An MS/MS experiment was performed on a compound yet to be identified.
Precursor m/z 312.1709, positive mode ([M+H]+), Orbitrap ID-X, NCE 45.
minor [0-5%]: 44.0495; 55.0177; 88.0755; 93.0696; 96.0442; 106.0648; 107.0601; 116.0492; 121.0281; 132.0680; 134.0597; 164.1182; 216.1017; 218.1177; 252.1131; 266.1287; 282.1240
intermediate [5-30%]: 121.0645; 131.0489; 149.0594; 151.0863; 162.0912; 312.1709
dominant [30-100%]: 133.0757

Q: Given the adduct [M+H]+, what is the neutral mass? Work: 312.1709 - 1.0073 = 311.1636 Da.
Candidates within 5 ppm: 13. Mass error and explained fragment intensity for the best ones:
C18H21N3O2 +0.8 ppm, 100%
C11H21N9S -1.4 ppm, 59%
C15H22FN3O3 -2.9 ppm, 98%
C13H22ClN7 +3.5 ppm, 62%
Record: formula C18H21N3O2; mass accuracy +0.8 ppm; RDBE 10; chosen by fragment support.
Fragment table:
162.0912 C10H12NO+, loss of C8H10N2O
149.0594 C9H9O2+, loss of C9H13N3
133.0757 C8H9N2+, loss of C10H13NO2
131.0489 C9H7O+, loss of C9H15N3O
121.0645 C8H9O+, loss of C10H13N3O
The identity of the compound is CCOc1ccccc1C(=O)N(C)C1CN(c2ccccn2)C1, formula C18H21N3O2.
